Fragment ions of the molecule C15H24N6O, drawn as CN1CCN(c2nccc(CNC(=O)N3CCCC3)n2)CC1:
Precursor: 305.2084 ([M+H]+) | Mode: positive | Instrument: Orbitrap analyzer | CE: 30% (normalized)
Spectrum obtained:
|n|Product m/z|I(rel) [%]|annotation|
|:-:|:-:|:-:|:-:|
|1|234.1352|100|C11H16N5O+|
|2|177.0773|56|C8H9N4O+|
|3|72.0808|5|C4H10N+|
|4|98.0601|4|C5H8NO+|
